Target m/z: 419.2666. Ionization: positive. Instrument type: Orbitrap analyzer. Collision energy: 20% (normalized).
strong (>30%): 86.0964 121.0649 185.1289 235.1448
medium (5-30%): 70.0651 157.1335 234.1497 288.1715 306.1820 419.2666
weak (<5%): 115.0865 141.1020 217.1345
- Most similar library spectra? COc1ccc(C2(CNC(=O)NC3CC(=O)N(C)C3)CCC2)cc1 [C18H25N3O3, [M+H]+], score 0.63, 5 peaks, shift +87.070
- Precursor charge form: [M+H]+
- Enter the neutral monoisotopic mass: 418.2580
- Best-fit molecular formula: C22H34N4O4
- Which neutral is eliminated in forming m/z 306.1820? C6H11NO
- Class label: Organic acids and derivatives > Carboxylic acids and derivatives > Amino acids, peptides, and analogues
- Translate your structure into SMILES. CC=CC=CC=CC(=O)N(C)C(C(=O)NC(C)C(=O)N1CCCC1C(N)=O)C(C)C
